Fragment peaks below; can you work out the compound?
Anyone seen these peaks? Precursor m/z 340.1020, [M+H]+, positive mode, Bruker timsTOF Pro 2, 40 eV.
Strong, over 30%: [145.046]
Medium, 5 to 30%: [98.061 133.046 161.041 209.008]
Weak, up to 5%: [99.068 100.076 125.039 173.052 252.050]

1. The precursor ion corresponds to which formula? C16H19FNO4S+
2. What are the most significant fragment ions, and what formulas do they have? 209.008 C10H6FO2S+, 145.046 C10H6F+, 98.061 C5H8NO+
3. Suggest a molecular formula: C16H18FNO4S
4. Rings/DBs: 8
5. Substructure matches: methoxy; sulfonamide; benzene ring; morpholine; aryl fluoride
6. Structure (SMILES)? COCC1CN(S(=O)(=O)c2ccc3ccccc3c2F)CCO1
